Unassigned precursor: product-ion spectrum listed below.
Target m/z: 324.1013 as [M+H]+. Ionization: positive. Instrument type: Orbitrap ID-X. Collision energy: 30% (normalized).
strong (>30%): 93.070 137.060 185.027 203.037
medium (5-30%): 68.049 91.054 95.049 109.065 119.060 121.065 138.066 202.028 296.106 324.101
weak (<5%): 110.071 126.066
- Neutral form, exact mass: 323.0940
- Formula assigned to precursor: C14H18N3O4S+
- Main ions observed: 296.106 C13H18N3O3S+; 202.028 C6H8N3O3S+; 185.027 C8H9O3S+; 138.066 C6H8N3O+; 121.065 C8H9O+; 109.065 C7H9O+; 93.070 C7H9+; 91.054 C7H7+
- Note: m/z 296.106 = C13H18N3O3S+
- What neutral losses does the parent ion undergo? CO (carbon monoxide) to 296.106
- State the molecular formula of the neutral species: C14H17N3O4S
- Equivalents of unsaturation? 8
- functional_groups: methoxy, sulfonamide, benzene ring, pyrrolidine
- Annotated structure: COc1ccc(C)cc1S(=O)(=O)N1CCC(c2ncon2)C1
